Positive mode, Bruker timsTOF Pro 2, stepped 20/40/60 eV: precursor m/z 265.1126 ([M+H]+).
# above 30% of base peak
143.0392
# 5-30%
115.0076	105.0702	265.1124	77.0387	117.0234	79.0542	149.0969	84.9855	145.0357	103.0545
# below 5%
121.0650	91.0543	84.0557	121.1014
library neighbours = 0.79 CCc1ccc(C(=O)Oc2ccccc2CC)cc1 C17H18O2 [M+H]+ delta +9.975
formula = C12H16N4OS
smiles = Cc1cccc(C)c1OCCSc1nnc(N)[nH]1
name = 5-{[2-(2,6-dimethylphenoxy)ethyl]sulfanyl}-4H-1,2,4-triazol-3-amine
